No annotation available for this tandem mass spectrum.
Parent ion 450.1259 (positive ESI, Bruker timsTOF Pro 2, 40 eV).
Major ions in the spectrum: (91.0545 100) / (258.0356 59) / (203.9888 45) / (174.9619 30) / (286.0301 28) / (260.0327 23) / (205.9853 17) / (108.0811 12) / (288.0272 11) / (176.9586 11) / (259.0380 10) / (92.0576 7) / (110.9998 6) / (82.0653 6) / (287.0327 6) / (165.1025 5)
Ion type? [M+H]+. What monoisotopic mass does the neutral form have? 449.1176. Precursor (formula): C21H25ClN3O4S+. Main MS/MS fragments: 286.0301 C12H13ClNO3S+, 258.0356 C11H13ClNO2S+, 203.9888 C7H7ClNO2S+, 174.9619 C6H4ClO2S+, 110.9998 C6H4Cl+, 108.0811 C7H10N+, 91.0545 C7H7+, 82.0653 C5H8N+. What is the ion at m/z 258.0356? C11H13ClNO2S+. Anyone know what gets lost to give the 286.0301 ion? C9H12N2O. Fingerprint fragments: 91.0545 = benzyl/tropylium. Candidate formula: C21H24ClN3O4S. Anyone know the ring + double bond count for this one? 11. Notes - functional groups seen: amide, sulfonamide, benzene ring, piperidine, aryl chloride. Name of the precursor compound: N-benzyl-2-{[1-(4-chlorobenzenesulfonyl)piperidin-4-yl]formamido}acetamide. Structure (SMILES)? O=C(CNC(=O)C1CCN(S(=O)(=O)c2ccc(Cl)cc2)CC1)NCc1ccccc1.
